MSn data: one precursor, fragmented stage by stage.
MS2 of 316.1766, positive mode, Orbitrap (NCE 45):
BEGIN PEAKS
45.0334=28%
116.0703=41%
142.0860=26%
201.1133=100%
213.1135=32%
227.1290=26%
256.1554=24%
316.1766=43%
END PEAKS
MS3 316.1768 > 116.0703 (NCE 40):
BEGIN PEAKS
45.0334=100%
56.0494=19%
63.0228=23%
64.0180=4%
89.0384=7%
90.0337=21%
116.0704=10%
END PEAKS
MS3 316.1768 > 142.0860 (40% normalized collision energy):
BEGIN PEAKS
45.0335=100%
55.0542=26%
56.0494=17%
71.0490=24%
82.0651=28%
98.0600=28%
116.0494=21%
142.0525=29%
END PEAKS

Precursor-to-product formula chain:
C16H22N5O2+ -(C11H12N4)-> C5H10NO2+
C16H22N5O2+ -(C9H10N4)-> C7H12NO2+
adduct	[M+H]+
formula	C16H21N5O2
smiles	COCC(=O)N1CCN(c2cc(-n3cccc3)nc(C)n2)CC1
